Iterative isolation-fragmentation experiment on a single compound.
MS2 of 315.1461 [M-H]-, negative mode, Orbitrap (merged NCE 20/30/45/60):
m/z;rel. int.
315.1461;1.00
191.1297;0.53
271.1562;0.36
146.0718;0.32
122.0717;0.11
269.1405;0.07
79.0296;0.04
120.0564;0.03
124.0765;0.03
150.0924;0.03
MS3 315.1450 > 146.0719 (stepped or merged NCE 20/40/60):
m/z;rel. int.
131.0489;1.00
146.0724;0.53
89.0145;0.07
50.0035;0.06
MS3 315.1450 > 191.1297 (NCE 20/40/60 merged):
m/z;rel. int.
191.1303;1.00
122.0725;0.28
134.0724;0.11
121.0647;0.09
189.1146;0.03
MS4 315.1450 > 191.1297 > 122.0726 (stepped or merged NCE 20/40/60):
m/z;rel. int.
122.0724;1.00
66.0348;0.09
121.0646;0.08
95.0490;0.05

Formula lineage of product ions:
C16H19N4O3- -(C8H11NO3)-> C8H8N3-
C16H19N4O3- -(C6H4O3)-> C10H15N4-
{"formula": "C16H20N4O3", "smiles": "Cc1nn(C)c2ncc(C(=O)N3CCCC(CC(=O)O)C3)cc12", "name": "2-(1-{1,3-dimethyl-1H-pyrazolo[3,4-b]pyridine-5-carbonyl}piperidin-3-yl)acetic acid"}
